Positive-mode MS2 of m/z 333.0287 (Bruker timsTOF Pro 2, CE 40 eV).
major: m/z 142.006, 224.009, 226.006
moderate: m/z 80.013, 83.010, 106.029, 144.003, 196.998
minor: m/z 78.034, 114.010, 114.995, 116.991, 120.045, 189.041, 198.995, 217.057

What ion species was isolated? [M+H]+. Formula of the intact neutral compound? C10H12ClF3N2O3S. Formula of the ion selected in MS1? C10H13ClF3N2O3S+. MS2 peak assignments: 224.009 C8H6ClF3NO+; 106.029 C6H4NO+; 83.010 C2H2F3+. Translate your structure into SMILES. FC(F)(F)COc1ccc(NS(=O)(=O)N(C)C)cc1Cl. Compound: {[3-chloro-4-(2,2,2-trifluoroethoxy)phenyl]sulfamoyl}dimethylamine.
